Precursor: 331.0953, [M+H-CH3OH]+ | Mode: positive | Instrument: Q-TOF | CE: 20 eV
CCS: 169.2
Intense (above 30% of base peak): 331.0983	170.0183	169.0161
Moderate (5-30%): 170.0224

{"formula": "C17H19ClN4O3", "precursor_ion": "C16H16ClN4O2+", "smiles": "COC1(c2nc(C3CC3)no2)CCN(C(=O)c2ccc(Cl)cn2)CC1"}
